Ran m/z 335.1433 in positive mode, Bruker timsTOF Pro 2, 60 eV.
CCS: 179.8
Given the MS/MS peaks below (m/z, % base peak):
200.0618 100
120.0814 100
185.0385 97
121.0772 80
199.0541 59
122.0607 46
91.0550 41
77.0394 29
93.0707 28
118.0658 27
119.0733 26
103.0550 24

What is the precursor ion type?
[M+H]+
Which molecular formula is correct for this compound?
C17H22N2O3S
SMILES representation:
Cc1ccc(S(=O)(=O)NC(CO)c2ccccc2)cc1N(C)C
Give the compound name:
3-(dimethylamino)-N-(2-hydroxy-1-phenylethyl)-4-methylbenzene-1-sulfonamide
